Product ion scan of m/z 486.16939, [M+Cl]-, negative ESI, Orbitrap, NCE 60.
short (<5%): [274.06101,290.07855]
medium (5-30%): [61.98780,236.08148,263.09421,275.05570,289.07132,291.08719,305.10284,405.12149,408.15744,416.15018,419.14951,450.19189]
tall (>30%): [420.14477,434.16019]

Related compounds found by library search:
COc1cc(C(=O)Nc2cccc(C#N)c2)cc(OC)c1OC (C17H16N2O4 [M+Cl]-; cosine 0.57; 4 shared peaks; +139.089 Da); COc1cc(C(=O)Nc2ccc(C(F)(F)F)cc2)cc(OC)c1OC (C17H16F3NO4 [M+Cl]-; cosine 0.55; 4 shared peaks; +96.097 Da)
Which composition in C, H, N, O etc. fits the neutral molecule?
C27H25N5O2
Interpreted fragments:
434.16019 C26H20N5O2-, 420.14477 C25H18N5O2-, 419.14951 C26H19N4O2-
m/z 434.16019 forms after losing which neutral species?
CH5Cl
Does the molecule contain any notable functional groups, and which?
amide, methoxy, aniline nitrogen, nitrile, benzene ring, pyrimidine
Report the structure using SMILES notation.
Cc1ccc(NC(=O)c2cccc(C(C)(C)C#N)c2)cc1Nc1ncnc2cc(OC)ccc12
